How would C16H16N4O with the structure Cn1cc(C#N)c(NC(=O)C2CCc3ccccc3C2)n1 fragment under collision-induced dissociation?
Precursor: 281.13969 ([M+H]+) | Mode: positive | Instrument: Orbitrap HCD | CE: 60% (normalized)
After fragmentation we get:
Dominant	131.08508 [C10H11+]; 123.06607 [C5H7N4+]; 91.05383 [C7H7+]
Intermediate	129.06944 [C10H9+]; 55.02883; 116.06166 [C9H8+]; 82.03957; 106.03957 [C5H4N3+]; 81.04435 [C4H5N2+]
Minor	107.06001
